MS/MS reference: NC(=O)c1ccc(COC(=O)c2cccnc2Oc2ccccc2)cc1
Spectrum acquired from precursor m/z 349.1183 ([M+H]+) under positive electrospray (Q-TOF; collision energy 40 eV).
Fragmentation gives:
# dominant (above 30% of base peak)
106.0654 134.0607
# intermediate (5-30%)
198.0556
# minor (below 5%)
77.0388 79.0543
Collision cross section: 183.9
